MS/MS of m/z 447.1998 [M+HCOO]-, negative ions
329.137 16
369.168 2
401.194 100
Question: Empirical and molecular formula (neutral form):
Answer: C19H26N6O4
Question: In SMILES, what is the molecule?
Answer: COCCCn1c(C(=O)NCCCn2ccnc2)cc2c(=O)n(C)c(=O)n(C)c21
Question: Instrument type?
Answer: Orbitrap ID-X
Question: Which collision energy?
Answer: 15% (normalized)
